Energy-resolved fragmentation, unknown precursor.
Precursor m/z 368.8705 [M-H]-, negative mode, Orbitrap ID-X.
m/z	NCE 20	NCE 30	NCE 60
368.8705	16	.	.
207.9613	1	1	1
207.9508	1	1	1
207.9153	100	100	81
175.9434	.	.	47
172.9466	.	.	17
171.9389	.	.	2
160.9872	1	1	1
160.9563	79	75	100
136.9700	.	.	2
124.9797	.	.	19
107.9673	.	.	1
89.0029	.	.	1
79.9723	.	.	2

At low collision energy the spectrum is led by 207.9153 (C6H2Cl2O2S-); at high energy, 160.9563 (C6H3Cl2O-) takes over.
Q: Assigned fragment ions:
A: 207.9153 C6H2Cl2O2S-, 172.9466 C6H2ClO2S-, 160.9563 C6H3Cl2O-, 124.9797 C6H2ClO-
Q: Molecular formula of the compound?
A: C12H6Cl4O3S
Q: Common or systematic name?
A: Bithionoloxide
Q: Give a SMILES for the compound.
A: [O-][S+](c1cc(Cl)cc(Cl)c1O)c1cc(Cl)cc(Cl)c1O
